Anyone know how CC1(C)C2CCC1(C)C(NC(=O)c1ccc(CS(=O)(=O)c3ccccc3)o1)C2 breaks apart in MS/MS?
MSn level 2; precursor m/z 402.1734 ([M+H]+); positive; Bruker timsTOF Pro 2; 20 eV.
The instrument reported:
<pre>
- 402.1748 (100);
- 266.0490 (76);
- 260.1655 (67);
- 124.0400 (36);
- 137.1330 (28);
- 81.0703 (10);
- 232.1705 (6)
</pre>
Ion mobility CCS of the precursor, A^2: 210.0
